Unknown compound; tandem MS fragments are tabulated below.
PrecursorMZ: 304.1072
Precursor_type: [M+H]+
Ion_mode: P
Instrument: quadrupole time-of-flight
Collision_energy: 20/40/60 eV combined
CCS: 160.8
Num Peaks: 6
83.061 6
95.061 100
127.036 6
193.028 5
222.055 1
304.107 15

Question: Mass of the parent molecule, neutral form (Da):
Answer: 303.0995
Question: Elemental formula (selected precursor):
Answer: C13H14F4N3O+
Question: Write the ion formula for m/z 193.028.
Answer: C8H5F4O+
Question: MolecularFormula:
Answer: C13H13F4N3O
Question: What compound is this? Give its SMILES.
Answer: Cn1nccc1CNCc1c(F)cccc1OC(F)(F)F
